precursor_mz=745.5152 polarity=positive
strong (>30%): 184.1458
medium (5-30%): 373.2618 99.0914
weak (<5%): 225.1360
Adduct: [2M+H]+
Formula: C21H32N4O2
Fragments: 373.2618 C21H33N4O2+; 184.1458 C9H18N3O+; 99.0914 C5H11N2+
Groups: amide; tertiary amine; urea; benzene ring; piperazine
Smiles: CC(C)(C)c1ccc(CNC(=O)N2CCN(CC(=O)NC3CC3)CC2)cc1
Instrument: Bruker timsTOF Pro 2
Collision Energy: 40 eV
Ccs: 274.4
